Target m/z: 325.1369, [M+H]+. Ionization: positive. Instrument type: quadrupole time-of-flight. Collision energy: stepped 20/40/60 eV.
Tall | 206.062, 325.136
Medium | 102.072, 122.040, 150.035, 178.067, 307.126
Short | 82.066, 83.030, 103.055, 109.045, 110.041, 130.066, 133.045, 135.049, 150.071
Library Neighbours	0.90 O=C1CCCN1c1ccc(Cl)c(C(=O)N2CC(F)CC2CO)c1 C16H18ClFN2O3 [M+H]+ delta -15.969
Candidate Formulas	C18H22ClFO2 (+1.2 ppm), C17H22FO3P (+1.7 ppm), C16H18F2N2O3 (+3.3 ppm), C16H21ClF4 (+8.7 ppm); 50 CHNOPSFCl formulas within 10 ppm
Formula	C16H18F2N2O3
Fragments	307.126 C16H17F2N2O2+, 178.067 C10H9FNO+, 150.035 C8H5FNO+, 130.066 C9H8N+, 122.040 C7H5FN+, 109.045 C7H6F+, 102.072 C5H9FN+
Neutral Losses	H2O (water) to 307.126
Diagnostic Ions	109.045 = fluorobenzyl
Smiles	O=C1CCCN1c1ccc(F)c(C(=O)N2CC(F)CC2CO)c1
Name	1-{4-fluoro-3-[(2S,4S)-4-fluoro-2-(hydroxymethyl)pyrrolidine-1-carbonyl]phenyl}pyrrolidin-2-one
